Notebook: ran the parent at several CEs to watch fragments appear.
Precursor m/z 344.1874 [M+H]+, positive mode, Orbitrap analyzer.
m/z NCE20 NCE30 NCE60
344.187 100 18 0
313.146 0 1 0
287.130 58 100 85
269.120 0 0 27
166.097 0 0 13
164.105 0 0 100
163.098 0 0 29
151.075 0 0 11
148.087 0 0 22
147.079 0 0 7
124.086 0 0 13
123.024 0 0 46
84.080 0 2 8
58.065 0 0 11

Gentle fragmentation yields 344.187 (C18H23FN5O+) as the main ion, while stronger fragmentation makes 164.105 (C8H12N4+) the main ion.
1. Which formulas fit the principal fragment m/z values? 287.130 C15H16FN4O+, 269.120 C15H14FN4+, 164.105 C8H12N4+, 163.098 C8H11N4+, 148.087 C8H10N3+, 124.086 C6H10N3+, 123.024 C7H4FO+, 58.065 C3H8N+
2. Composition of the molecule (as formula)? C18H22FN5O
3. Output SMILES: Cc1nc(N2CCN(C)CC2)nc(C)c1NC(=O)c1cccc(F)c1
